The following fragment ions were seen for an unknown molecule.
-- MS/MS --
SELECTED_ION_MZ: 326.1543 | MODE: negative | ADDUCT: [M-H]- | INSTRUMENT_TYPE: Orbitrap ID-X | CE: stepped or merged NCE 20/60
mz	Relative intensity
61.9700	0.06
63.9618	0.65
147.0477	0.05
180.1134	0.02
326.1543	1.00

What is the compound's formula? C15H25N3O3S. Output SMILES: O=S(=O)(Nc1cnn(CC2CCOCC2)c1)C1CCCCC1.
